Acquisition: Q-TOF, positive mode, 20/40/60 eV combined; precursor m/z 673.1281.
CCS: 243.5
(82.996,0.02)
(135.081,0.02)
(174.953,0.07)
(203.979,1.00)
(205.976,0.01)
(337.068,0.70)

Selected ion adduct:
[2M+H]+
Elemental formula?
C15H16N2O3S2
Fragment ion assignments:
337.068 C15H17N2O3S2+, 203.979 C6H6NO3S2+, 174.953 C5H3O3S2+
Groups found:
amide, sulfonamide, benzene ring, thiophene
Inferred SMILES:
c1c(S(=O)(=O)NC)csc1C(=O)NC1(c2ccccc2)CC1
